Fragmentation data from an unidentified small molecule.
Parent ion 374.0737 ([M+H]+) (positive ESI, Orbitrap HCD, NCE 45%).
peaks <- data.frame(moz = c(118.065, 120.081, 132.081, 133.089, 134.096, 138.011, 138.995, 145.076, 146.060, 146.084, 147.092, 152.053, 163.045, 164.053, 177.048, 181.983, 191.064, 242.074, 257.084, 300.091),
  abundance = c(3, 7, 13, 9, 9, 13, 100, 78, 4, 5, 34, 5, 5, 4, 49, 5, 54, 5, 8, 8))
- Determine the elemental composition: C18H16ClN3O2S
- Resolved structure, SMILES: Cc1ccc(C)c(N2C(=O)CSC2=NNC(=O)c2ccccc2Cl)c1
